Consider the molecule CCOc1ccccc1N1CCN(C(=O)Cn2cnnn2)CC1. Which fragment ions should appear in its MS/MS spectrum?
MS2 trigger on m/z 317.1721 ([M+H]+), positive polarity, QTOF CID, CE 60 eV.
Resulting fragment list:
major, > 30 %: [120.0446 134.0606 91.0542]
moderate, 5–30 %: [77.0384 106.0650 93.0335 132.0447 118.0651 131.0611 136.0764 148.0729 133.0517]
